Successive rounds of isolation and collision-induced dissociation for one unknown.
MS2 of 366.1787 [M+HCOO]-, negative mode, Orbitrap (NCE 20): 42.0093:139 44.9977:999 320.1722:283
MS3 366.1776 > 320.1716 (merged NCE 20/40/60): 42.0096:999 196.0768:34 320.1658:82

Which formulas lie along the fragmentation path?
C16H24N5O5- -(CH2O2)-> C15H22N5O3-
{"formula": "C15H23N5O3", "name": "1-butyl-N-(2,3,4-trimethoxybenzyl)-1H-tetrazol-5-amine", "smiles": "CCCCn1nnnc1NCc1ccc(OC)c(OC)c1OC"}
